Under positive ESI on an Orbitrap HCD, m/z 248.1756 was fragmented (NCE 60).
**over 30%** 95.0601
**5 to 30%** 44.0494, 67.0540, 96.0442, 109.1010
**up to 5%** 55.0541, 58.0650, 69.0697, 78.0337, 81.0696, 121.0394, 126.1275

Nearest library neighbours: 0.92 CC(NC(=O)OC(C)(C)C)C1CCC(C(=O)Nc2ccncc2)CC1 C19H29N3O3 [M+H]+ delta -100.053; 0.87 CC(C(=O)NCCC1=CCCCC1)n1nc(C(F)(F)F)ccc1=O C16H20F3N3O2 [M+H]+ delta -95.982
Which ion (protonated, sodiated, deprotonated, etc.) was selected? [M+H]+
Write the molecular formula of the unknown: C14H21N3O
What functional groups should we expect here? amide; primary amine; pyridine
Annotation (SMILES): CC(N)C1CCC(C(=O)Nc2ccncc2)CC1
